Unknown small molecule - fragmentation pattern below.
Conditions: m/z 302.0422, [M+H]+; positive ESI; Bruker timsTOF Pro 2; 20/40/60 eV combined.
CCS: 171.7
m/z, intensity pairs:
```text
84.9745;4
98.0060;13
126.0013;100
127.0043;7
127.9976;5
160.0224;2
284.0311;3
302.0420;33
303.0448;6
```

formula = C14H11N3OS2
smiles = s1cc(C(=O)Nc2cccc(-c3nccs3)c2)nc1C
